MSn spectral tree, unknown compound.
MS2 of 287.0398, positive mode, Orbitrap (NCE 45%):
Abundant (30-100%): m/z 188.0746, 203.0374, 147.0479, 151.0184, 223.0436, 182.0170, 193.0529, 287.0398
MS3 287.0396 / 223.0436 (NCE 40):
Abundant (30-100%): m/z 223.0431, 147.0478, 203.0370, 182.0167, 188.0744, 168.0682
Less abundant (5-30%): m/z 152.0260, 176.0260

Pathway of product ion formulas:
C12H10ClF2N2O2+, minus CHFO2 gives C11H9ClFN2+
Ionized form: [M+H]+
What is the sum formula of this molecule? C12H9ClF2N2O2
Substance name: 1-(2-chlorophenyl)-5-(difluoromethyl)-3-methyl-1H-pyrazole-4-carboxylic acid
Annotated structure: n1c(C)c(C(=O)O)c(C(F)F)n1-c1ccccc1Cl
